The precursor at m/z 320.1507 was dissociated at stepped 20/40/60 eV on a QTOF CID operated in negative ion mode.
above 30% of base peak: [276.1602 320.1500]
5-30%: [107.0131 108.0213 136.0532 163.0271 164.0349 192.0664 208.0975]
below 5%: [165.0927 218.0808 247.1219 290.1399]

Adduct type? [M-H]-
What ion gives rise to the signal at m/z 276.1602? C16H22NO3-
Which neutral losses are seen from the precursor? CO2 (carbon dioxide) to 276.1602
Neutral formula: C17H23NO5
Equivalents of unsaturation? 7
Contained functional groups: carboxylic acid, amide, benzene ring, pyrrolidine
Structure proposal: CCOc1ccc(C(=O)N2CCC(C)(C(=O)O)C2)cc1OCC
Common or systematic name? 1-(3,4-diethoxybenzoyl)-3-methylpyrrolidine-3-carboxylic acid
